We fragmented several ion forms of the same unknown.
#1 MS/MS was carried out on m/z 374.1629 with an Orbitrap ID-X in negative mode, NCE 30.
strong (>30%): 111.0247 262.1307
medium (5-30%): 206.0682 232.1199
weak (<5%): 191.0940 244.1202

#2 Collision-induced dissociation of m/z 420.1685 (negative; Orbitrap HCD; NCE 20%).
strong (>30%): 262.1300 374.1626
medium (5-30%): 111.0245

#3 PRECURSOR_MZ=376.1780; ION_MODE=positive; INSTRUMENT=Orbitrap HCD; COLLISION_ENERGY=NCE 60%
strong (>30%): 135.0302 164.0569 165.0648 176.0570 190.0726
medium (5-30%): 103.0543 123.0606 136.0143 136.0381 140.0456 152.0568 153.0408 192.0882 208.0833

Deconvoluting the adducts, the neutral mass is 375.1702 from 374.1629 as [M-H]-; 375.1703 from 420.1685 as [M+HCOO]-; 375.1707 from 376.1780 as [M+H]+.
Formula: C18H22FN5O3
Fragments: from the [M+HCOO]- precursor, 374.1626 C18H21FN5O3-; 262.1300 C12H16N5O2-; 111.0245 C9H3-
Smiles: CC(C)(C)n1ncc2c(=O)[nH]c(NCC(O)COc3ccc(F)cc3)nc21
